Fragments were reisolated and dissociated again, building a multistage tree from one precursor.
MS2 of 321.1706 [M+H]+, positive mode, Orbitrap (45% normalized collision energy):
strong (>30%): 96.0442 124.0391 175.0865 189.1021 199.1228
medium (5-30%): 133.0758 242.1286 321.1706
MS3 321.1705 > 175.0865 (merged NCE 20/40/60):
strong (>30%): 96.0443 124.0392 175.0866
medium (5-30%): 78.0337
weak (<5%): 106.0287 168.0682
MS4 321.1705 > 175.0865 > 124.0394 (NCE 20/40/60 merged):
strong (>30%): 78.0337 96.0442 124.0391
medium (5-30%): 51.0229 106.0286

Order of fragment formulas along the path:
C19H21N4O+ -(C9H10N2)-> C10H11N2O+
1. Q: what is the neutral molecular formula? C19H20N4O
2. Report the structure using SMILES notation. Cn1c(C2CCCCN2C(=O)c2ccccn2)nc2ccccc21
